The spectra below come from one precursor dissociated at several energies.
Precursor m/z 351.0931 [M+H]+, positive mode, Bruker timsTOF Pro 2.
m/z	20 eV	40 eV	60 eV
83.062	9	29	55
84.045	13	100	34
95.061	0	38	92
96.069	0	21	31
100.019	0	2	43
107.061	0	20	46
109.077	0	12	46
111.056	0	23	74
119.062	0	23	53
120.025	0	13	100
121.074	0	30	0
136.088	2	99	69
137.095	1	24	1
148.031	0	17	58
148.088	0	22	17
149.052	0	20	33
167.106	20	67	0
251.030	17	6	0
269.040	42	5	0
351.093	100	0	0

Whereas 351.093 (C15H16FN4O3S+) is the most intense fragment under gentle conditions, 120.025 (C7H3FN+) prevails under harsh ones.
Exercise: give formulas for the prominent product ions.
269.040 C11H10FN2O3S+, 251.030 C11H8FN2O2S+, 120.025 C7H3FN+, 96.069 C5H8N2+, 84.045 C4H6NO+, 83.062 C4H7N2+
Deduce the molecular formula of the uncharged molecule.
C15H15FN4O3S
Proposed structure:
Cn1cc(C2OCCC2NS(=O)(=O)c2cccc(F)c2C#N)cn1
